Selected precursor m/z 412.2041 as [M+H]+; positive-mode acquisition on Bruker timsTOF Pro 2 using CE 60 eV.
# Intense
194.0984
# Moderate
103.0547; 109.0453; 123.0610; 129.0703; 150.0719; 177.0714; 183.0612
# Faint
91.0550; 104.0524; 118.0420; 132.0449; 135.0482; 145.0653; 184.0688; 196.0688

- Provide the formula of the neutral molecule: C23H26FN3O3
- Output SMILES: O=C(NC1CC1)c1cccc(CNC(=O)C(c2ccccc2F)N2CCOCC2)c1
